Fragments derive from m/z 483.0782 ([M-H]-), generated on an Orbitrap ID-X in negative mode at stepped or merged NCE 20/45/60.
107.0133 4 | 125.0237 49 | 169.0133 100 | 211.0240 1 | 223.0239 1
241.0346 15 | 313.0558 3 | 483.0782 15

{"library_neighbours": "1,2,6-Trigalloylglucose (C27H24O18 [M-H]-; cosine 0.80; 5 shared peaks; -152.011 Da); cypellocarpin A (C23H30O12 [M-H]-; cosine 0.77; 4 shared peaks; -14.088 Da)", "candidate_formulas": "C20H20O14 (+0.4 ppm), C11H23Cl2F5N6O3S (+1.1 ppm), C19H24ClF3N2O3S2 (-2.9 ppm), C16H19ClF6N2O6 (+3.9 ppm); 253 CHNOPSFCl formulas within 5 ppm", "formula": "C20H20O14", "class": "Benzene and substituted derivatives", "name": "Hamamelitannin", "smiles": "O=C(OCC1OC(O)C(O)(COC(=O)c2cc(O)c(O)c(O)c2)C1O)c1cc(O)c(O)c(O)c1"}
